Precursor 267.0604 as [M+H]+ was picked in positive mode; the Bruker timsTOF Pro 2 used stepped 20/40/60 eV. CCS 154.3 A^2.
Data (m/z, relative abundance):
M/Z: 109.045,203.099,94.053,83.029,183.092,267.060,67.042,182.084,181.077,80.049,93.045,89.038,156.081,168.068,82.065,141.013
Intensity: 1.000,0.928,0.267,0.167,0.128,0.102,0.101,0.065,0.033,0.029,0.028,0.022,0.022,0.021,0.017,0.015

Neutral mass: 266.0525. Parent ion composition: C12H12FN2O2S+. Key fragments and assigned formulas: 109.045 C7H6F+, 94.053 C5H6N2+. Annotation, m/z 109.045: C7H6F+. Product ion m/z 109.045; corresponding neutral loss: C5H6N2O2S. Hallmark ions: 109.045 = fluorobenzyl. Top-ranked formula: C12H11FN2O2S. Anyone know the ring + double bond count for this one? 8. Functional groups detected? aniline nitrogen, sulfonamide, benzene ring, pyridine, aryl fluoride. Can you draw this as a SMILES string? O=S(=O)(Cc1ccc(F)cc1)Nc1cccnc1.
